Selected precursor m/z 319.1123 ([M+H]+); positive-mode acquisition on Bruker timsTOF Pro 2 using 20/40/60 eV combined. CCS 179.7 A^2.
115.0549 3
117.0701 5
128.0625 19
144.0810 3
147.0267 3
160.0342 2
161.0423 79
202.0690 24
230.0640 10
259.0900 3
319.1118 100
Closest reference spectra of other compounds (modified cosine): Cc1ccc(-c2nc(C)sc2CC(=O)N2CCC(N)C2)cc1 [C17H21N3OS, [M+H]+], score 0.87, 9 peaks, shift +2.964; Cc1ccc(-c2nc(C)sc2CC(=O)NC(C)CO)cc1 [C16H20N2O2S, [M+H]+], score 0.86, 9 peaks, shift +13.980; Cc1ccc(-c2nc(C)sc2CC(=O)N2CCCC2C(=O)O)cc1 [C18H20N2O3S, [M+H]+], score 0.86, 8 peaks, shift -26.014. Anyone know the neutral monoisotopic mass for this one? 318.1038. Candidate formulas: C16H18N2O3S (+3.8 ppm), C13H22ClF3OS (+5.7 ppm), C19H14F4 (+5.8 ppm), C10H23O9P (-9.3 ppm), C16H21ClF2S (+9.3 ppm); 67 CHNOPSFCl formulas within 10 ppm. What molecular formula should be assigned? C16H18N2O3S. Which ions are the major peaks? 230.0640 C13H12NOS+, 202.0690 C12H12NS+. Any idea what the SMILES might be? COC(=O)CNC(=O)Cc1sc(C)nc1-c1ccc(C)cc1.
